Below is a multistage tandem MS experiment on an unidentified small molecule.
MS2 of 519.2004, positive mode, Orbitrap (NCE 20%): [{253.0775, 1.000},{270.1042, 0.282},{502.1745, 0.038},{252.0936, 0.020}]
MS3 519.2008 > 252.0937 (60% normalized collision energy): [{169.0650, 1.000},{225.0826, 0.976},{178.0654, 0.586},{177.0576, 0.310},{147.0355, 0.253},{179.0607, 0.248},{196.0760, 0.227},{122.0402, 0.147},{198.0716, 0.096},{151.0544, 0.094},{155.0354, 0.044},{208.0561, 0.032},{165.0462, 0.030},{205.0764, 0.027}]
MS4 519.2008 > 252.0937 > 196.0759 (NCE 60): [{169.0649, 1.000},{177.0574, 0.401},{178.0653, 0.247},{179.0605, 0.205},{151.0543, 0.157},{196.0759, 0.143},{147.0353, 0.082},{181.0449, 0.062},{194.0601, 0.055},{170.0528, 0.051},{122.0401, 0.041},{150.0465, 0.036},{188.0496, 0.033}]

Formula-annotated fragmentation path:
C26H27F4N4O3+ -(C11H16F3NO3)-> C15H11FN3+
- In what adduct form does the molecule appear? [M+H]+
- Deduce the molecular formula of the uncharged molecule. C26H26F4N4O3
- Structure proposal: NC(=O)C(CC1CC1)C(CCC(F)(F)F)C(=O)NC1N=C(c2ccccc2)c2cccc(F)c2NC1=O
